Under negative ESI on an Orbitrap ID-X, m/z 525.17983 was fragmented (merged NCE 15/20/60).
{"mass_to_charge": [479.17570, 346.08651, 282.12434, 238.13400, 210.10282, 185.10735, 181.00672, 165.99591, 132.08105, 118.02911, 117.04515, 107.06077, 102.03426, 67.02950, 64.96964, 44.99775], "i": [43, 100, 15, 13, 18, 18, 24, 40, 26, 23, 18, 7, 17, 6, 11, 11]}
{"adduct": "[M+HCOO]-", "neutral_mass": "480.1831", "precursor_ion": "C26H29N4O6S-", "fragments": "181.00672 C7H5N2O2S-, 165.99591 C7H4NO2S-, 132.08105 C9H10N-", "formula": "C25H28N4O4S", "rdbe": "14", "groups": "amide; nitrile; sulfonamide; benzene ring; piperidine", "name": "1-(4-CYANOBENZENESULFONYL)-N-[1-OXO-1-(1,2,3,4-TETRAHYDROQUINOLIN-1-YL)PROPAN-2-YL]PIPERIDINE-4-CARBOXAMIDE", "smiles": "CC(NC(=O)C1CCN(S(=O)(=O)c2ccc(C#N)cc2)CC1)C(=O)N1CCCc2ccccc21"}
